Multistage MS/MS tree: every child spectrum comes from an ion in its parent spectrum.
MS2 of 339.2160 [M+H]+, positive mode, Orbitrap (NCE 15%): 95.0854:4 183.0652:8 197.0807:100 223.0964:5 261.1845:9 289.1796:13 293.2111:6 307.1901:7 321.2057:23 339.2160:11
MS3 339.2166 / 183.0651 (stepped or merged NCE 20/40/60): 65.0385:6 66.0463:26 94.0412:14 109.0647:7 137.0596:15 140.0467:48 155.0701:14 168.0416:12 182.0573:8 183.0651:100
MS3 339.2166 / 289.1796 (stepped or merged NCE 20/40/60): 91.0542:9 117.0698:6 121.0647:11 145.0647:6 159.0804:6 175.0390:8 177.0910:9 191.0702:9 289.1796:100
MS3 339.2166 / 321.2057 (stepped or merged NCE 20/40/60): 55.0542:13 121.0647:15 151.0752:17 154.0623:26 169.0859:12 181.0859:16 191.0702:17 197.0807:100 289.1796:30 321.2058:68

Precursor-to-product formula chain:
C19H31O5+, minus C10H20O gives C9H11O4+
C19H31O5+, minus CH6O2 gives C18H25O3+
C19H31O5+, minus H2O gives C19H29O4+
- Formula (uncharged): C19H30O5
- Assign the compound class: Lipids and lipid-like molecules > Prenol lipids > Quinone and hydroquinone lipids
- Structure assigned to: idebenone
- Structure, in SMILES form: C(CCCCCCCCCO)C1=C(C)C(=O)C(OC)=C(OC)C1=O
